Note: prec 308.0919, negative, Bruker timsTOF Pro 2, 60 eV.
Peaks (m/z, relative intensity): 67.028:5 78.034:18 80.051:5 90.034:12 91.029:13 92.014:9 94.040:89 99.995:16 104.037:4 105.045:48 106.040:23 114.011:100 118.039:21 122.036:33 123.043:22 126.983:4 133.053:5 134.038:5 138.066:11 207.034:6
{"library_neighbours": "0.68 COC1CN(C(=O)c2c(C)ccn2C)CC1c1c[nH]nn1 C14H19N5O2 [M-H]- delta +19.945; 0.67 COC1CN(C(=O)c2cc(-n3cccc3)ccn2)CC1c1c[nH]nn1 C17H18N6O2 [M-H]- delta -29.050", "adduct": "[M-H]-", "formula": "C13H16ClN5O2", "fragments": "114.011 C5H5ClN-, 105.045 C6H5N2-, 94.040 C4H4N3-", "rdbe": "8", "smiles": "COC1CN(C(=O)c2cc(Cl)cn2C)CC1c1c[nH]nn1"}
